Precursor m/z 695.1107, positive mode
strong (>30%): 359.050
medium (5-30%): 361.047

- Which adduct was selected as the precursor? [2M+Na]+
- Monoisotopic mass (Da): 336.0602
- Candidate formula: C15H16N2O3S2
- Determine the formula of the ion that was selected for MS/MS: C30H32N4NaO6S4+
- Instrument: Bruker timsTOF Pro 2
- Which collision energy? 20 eV
- Collision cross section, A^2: 231.1
